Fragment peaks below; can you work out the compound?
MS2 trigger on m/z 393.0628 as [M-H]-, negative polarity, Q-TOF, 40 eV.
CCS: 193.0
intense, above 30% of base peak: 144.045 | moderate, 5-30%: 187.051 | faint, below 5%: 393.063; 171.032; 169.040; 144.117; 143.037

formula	C19H14ClF3N2O2
smiles	c1(C(=O)NC(CC(F)(F)F)c2ccc(Cl)cc2)c[nH]c(=O)c2ccccc12
